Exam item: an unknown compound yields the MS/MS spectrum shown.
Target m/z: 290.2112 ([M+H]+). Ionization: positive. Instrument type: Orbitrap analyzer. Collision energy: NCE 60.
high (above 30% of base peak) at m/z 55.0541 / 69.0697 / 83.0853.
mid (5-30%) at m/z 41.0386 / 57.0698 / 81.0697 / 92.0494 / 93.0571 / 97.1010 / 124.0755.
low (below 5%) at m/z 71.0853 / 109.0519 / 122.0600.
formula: C18H27NO2
smiles: COc1ccc(NC(=O)C2CC(C)CCC2C(C)C)cc1
